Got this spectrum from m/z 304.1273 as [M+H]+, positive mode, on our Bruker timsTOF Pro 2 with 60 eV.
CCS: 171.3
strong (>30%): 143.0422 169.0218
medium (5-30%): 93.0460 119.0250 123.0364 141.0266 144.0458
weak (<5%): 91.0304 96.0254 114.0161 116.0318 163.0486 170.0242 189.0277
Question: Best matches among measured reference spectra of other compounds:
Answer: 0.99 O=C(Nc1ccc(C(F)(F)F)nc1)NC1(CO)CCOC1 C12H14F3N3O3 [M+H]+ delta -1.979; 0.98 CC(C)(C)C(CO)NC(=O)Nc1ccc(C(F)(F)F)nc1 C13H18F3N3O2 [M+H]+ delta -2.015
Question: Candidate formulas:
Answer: C13H16F3N3O2 (+1.9 ppm), C11H21N5OS2 (+4.2 ppm), C10H20F3N3O2S (-9.3 ppm), C12H18FN3O5 (-10.0 ppm); 33 CHNOPSFCl formulas within 10 ppm
Question: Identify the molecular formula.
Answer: C13H16F3N3O2
Question: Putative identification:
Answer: 3-(4-methyloxan-4-yl)-1-[6-(trifluoromethyl)pyridin-3-yl]urea
Question: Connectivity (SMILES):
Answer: C1COCCC1(C)NC(=O)Nc1ccc(C(F)(F)F)nc1
